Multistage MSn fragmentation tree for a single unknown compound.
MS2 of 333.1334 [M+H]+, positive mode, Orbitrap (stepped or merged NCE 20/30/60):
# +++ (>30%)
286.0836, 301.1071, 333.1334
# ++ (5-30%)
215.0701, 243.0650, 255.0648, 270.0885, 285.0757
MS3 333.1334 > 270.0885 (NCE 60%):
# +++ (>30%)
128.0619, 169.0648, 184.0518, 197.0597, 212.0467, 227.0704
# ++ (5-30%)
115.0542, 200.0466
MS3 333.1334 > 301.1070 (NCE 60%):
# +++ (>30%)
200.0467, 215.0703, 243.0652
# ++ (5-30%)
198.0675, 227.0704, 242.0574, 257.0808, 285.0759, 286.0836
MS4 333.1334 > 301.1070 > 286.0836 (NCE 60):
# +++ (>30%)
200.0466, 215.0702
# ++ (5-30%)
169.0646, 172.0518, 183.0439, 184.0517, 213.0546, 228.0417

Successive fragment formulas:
C18H21O6+ -(C2H7O2)-> C16H14O4+
C18H21O6+ -(CH4O)-> C17H17O5+ -(CH3)-> C16H14O5+
1. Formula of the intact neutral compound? C18H20O6
2. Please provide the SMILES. COC(=O)c1ccc(OC)c(-c2c(OC)cc(OC)cc2OC)c1
3. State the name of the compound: methyl 2',4',6,6'-tetramethoxy[1,1'-biphenyl]-3-carboxylate
